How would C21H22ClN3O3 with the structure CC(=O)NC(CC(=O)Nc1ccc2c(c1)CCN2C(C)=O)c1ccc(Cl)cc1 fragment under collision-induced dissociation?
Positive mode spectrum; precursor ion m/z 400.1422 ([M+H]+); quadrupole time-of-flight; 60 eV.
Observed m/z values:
{101.039 / 5 [C8H5+]; 102.047 / 11 [C8H6+]; 113.013 / 2; 113.017 / 5 [C6H6Cl+]; 118.065 / 8 [C8H8N+]; 133.076 / 100 [C8H9N2+]; 135.092 / 39 [C8H11N2+]; 137.016 / 35 [C8H6Cl+]; 139.032 / 2 [C8H8Cl+]; 140.026 / 74 [C7H7ClN+]; 165.010 / 31 [C9H6ClO+]; 177.103 / 14 [C10H13N2O+]; 187.087 / 4 [C11H11N2O+]}
CCS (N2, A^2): 197.4
